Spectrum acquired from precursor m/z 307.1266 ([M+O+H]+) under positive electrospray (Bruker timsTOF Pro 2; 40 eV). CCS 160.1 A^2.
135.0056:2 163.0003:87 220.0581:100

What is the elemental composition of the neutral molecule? C13H17F3N2O2
The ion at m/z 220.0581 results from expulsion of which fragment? C4H9NO
Report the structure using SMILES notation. CN(CCN1CCCC1)C(=O)c1ccoc1C(F)(F)F
